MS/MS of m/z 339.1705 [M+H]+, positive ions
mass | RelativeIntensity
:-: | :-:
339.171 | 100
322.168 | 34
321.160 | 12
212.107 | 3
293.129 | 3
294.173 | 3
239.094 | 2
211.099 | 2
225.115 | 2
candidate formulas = C20H22N2O3 (+0.5 ppm), C13H28ClN4O2P (-1.8 ppm), C17H26ClF3O (+2.4 ppm), C17H29ClF2S (-4.2 ppm); 23 CHNOPSFCl formulas within 5 ppm
formula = C20H22N2O3
precursor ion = C20H23N2O3+
fragments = 322.168 C20H22N2O2+; 321.160 C20H21N2O2+
class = Organoheterocyclic compounds > Quinolizines
smiles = COc1ccc2c(c1)N1C(=O)CC34C=CC[N+]5([O-])CCC2C(CC3)C145
instrument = Orbitrap ID-X
collision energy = merged NCE 20/45/60
